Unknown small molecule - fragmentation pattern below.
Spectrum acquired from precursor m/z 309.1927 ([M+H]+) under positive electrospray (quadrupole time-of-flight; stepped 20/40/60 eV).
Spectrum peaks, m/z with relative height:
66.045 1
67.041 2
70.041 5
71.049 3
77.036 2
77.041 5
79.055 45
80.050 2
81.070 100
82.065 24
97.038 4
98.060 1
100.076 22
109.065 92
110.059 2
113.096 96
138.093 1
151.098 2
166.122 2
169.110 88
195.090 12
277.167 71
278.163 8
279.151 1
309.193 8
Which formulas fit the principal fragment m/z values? 277.167 C14H21N4O2+; 169.110 C7H13N4O+; 113.096 C7H13O+; 109.065 C7H9O+; 81.070 C6H9+
Which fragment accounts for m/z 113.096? C7H13O+
Parent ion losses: CH4O (methanol) to 277.167
Write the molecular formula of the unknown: C15H24N4O3
Note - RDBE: 6
Can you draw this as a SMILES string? COC1(C(=O)N2CCC(O)(Cn3ccnn3)C2)CCCCC1
